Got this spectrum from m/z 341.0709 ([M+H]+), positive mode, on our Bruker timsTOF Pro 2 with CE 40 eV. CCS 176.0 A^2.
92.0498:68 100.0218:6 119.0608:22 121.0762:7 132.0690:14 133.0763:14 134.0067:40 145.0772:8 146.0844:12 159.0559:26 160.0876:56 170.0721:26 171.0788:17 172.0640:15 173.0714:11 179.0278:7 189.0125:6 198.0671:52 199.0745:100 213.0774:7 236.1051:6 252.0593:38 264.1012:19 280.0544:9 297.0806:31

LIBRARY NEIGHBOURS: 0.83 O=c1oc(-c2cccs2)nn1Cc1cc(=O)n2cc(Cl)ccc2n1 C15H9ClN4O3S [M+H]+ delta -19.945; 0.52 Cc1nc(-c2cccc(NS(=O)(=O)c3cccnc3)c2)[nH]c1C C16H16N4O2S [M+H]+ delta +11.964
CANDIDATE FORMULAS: C16H9F5N2O (+0.4 ppm), C16H12N4O3S (+1.8 ppm), C19H8F4N2 (+3.7 ppm); 118 CHNOPSFCl formulas within 10 ppm
FORMULA: C16H12N4O3S
SMILES: Cc1cccn2c(=O)cc(Cn3nc(-c4cccs4)oc3=O)nc12
